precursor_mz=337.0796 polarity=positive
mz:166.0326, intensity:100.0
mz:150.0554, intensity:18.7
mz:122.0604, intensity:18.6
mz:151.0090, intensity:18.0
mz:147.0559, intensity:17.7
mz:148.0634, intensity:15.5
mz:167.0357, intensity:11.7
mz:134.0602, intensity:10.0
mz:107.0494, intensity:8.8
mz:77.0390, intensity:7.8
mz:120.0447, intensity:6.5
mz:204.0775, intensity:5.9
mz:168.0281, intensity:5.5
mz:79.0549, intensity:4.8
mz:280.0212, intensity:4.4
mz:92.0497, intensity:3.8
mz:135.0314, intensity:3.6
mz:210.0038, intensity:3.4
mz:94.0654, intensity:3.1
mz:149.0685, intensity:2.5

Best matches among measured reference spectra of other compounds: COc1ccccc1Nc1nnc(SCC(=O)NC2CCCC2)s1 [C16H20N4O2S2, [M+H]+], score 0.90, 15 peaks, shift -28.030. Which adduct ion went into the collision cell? [M+H]+. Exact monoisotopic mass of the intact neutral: 336.0715. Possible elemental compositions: C14H16N4O2S2 (+2.5 ppm), C7H16F3N6O2PS (-6.5 ppm), C24H10F2 (-8.1 ppm); 111 CHNOPSFCl formulas within 10 ppm. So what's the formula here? C14H16N4O2S2. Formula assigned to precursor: C14H17N4O2S2+. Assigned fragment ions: 280.0212 C11H10N3O2S2+, 122.0604 C7H8NO+, 120.0447 C7H6NO+, 107.0494 C7H7O+, 94.0654 C6H8N+, 92.0497 C6H6N+, 79.0549 C6H7+, 77.0390 C6H5+. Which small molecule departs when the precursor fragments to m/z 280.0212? C3H7N. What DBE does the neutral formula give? 9. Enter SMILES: COc1ccccc1Nc1nnc(SCC(=O)NC2CC2)s1. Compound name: N-cyclopropyl-2-({5-[(2-methoxyphenyl)amino]-1,3,4-thiadiazol-2-yl}sulfanyl)acetamide. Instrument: Bruker timsTOF Pro 2. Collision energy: 40 eV. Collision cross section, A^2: 180.3.
